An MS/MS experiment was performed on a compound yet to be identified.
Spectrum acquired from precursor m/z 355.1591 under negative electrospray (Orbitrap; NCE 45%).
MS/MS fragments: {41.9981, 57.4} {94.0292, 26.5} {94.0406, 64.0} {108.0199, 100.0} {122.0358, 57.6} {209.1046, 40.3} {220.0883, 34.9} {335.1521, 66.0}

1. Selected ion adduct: [M-H]-
2. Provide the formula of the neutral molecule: C16H22F2N4O3
3. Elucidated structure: O=C(Nc1ccn(CC(=O)N2CCOCC2)n1)C1CCC(F)(F)CC1
